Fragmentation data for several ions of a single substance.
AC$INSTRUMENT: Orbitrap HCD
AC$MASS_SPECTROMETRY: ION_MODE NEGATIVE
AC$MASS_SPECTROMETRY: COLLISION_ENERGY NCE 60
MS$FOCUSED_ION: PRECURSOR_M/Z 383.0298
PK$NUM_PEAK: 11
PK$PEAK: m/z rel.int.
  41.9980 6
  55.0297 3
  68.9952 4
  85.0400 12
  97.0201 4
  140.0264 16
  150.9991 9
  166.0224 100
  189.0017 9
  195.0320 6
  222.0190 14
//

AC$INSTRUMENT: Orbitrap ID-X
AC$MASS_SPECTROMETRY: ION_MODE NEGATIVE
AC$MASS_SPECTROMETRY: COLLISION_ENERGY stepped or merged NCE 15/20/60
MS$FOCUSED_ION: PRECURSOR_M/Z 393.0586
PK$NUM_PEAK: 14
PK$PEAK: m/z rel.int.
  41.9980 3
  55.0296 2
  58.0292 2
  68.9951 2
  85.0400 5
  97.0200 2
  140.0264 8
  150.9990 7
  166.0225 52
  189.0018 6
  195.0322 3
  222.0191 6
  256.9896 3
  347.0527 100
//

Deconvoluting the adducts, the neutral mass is 348.0604 from 383.0298 as [M+Cl]-; 348.0604 from 393.0586 as [M+HCOO]-.
Q: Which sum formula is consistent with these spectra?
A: C13H12ClF3N4O2
Q: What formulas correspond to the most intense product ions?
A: from the [M+Cl]- precursor, 140.0264 C5H3FN3O-; 68.9952 CF3-; 41.9980 CNO-
Q: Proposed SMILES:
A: Cc1ccc(NC(=O)Cn2nc(C(F)(F)F)n(C)c2=O)cc1Cl
